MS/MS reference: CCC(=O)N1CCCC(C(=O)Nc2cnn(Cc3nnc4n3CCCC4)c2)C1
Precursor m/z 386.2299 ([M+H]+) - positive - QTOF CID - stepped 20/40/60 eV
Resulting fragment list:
mz,intensity,formula
82.0660,26,C5H8N+
112.0765,29,C6H10NO+
136.0879,685,C7H10N3+
207.1247,20,C10H15N4O+
219.1361,223,C10H15N6+
330.2045,136,C16H24N7O+
386.2314,999,C19H28N7O2+
CCS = 190.3
